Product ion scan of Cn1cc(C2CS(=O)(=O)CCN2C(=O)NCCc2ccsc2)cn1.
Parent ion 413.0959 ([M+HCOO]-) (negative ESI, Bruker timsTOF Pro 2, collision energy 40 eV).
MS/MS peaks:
Tall (>30%) at m/z 63.962 [O2S-] 95.062 [C5H7N2-] 122.072 [C6H8N3-] 152.018 [C7H6NOS-] 214.065 [C8H12N3O2S-].
Medium (5-30%) at m/z 81.045 [C4H5N2-] 150.101.
Short (<5%) at m/z 150.104 [C8H12N3-].
